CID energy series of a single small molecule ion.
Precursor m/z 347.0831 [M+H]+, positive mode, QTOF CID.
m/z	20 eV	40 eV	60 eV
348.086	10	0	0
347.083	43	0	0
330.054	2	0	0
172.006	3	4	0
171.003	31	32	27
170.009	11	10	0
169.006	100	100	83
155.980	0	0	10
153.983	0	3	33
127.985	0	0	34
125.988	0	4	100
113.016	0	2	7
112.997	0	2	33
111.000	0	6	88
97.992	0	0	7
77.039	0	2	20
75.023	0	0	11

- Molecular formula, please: C14H19ClN2O4S
- SMILES: COc1ccc(Cl)cc1C(=O)N1CCCC(CS(N)(=O)=O)C1
